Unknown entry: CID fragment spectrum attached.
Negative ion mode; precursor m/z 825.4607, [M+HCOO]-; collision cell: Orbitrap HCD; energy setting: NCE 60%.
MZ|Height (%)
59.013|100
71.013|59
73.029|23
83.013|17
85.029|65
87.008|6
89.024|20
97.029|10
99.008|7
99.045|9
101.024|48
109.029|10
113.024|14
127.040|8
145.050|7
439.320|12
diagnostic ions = 113.024 = hexuronic-acid or hexose ring fragment, 59.013 = acetate or sugar cross-ring ion
formula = C42H68O13
rdbe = 9
class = Lipids and lipid-like molecules > Prenol lipids > Terpene glycosides
np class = Terpenoids; Triterpenoids
smiles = CC1OC(OC2CCC3(C)C(CCC4(C)C3C=CC35OCC6(CCC(C)(C)CC63)C(O)CC45C)C2(C)CO)C(O)C(OC2OC(CO)C(O)C(O)C2O)C1O
